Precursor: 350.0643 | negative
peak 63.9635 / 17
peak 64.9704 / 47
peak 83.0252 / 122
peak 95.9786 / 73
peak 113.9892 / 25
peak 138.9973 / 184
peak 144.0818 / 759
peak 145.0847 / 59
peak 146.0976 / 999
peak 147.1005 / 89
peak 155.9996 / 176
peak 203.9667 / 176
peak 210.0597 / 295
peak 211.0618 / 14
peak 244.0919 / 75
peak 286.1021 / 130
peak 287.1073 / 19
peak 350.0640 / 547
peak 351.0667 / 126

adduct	[M-H]-
neutral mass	351.0711
formula	C15H17N3O3S2
fragments	210.0597 C10H12NO2S-, 203.9667 C5H4N2O3S2-, 146.0976 C10H12N-, 144.0818 C10H10N-, 138.9973 C5H3N2OS-
rdbe	9
groups	amide, aniline nitrogen, sulfonamide, benzene ring, thiazole
smiles	CC(=O)Nc1ncc(S(=O)(=O)N2CCc3cc(C)c(C)cc32)s1
instrument	Bruker timsTOF Pro 2
collision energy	20/40/60 eV combined
ccs	178.7
